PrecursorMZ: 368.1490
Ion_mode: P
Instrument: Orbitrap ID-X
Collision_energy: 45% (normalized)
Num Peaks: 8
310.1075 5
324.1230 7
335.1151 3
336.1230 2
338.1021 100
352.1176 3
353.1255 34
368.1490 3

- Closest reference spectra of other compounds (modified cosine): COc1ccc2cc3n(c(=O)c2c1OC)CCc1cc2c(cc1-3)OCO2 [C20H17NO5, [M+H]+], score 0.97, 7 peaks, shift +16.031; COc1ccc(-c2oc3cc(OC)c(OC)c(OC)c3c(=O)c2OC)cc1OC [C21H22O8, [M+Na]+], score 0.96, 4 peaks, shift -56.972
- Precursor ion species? [M+H]+
- Predicted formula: C21H21NO5
- Assign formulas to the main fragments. 353.1255 C20H19NO5+; 338.1021 C19H16NO5+; 335.1151 C20H17NO4+; 324.1230 C19H18NO4+; 310.1075 C18H16NO4+
- Name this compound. Oxypalmatine
- Any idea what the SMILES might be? c1c2n(c(=O)c3c(OC)c(OC)ccc13)CCc1cc(OC)c(OC)cc1-2
- Predominant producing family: Menispermaceae
